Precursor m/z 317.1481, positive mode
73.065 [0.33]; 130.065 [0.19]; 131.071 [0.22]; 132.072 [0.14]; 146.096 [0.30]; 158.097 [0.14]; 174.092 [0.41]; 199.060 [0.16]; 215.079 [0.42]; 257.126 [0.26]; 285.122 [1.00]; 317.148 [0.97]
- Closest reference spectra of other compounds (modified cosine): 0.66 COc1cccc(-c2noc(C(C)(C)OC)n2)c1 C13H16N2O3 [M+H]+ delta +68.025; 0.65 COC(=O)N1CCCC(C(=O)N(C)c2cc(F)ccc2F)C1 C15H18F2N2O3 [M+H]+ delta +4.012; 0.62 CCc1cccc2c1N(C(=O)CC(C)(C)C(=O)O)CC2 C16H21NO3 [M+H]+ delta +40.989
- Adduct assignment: [M+H]+
- What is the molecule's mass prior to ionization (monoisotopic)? 316.1399
- Proposed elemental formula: C15H19F3N2O2
- Detected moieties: amide; methoxy; tertiary amine; benzene ring; trifluoromethyl
- Which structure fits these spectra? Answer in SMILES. N1(CC(F)(F)F)Cc2cccc(NC(=O)C(C)(C)OC)c2C1
- Record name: 2-methoxy-2-methyl-N-[2-(2,2,2-trifluoroethyl)-2,3-dihydro-1H-isoindol-4-yl]propanamide
- Instrument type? Bruker timsTOF Pro 2
- Collision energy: 20/40/60 eV combined
- Collision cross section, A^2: 172.8
